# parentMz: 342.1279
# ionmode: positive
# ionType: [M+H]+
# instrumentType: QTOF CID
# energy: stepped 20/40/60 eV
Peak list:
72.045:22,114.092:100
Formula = C18H19N3O2S
Groups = amide, thioether, benzene ring
Smiles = CN(C)C(=O)CCCSc1nnc(-c2cccc3ccccc23)o1
Name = N,N-dimethyl-4-{[5-(naphthalen-1-yl)-1,3,4-oxadiazol-2-yl]sulfanyl}butanamide
